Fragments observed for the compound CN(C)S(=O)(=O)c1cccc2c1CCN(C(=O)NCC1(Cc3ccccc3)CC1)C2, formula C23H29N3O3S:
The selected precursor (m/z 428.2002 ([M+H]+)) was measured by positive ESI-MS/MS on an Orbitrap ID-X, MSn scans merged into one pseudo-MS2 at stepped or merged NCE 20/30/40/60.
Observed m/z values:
strong (>30%): 115.054 [C9H7+] 117.070 [C9H9+] 135.080 145.101 [C11H13+] 267.080 [C12H15N2O3S+]
medium (5-30%): 91.054 [C7H7+] 107.049 130.065 [C9H8N+]
